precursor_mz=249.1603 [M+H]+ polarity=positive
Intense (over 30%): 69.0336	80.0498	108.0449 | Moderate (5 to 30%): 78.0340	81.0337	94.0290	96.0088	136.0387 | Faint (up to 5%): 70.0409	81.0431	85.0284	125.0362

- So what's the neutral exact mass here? 248.1525
- Determine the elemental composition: C14H20N2O2
- Major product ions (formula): 136.0387 C7H6NO2+, 108.0449 C6H6NO+, 96.0088 C4H2NO2+, 94.0290 C5H4NO+, 81.0337 C5H5O+, 80.0498 C5H6N+, 78.0340 C5H4N+, 69.0336 C4H5O+
- Any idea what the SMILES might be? C1CCC(C(C)NC(=O)c2ncoc2C2CC2)C1
- Instrument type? Bruker timsTOF Pro 2
- Which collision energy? 60 eV
- Collision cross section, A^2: 157.7
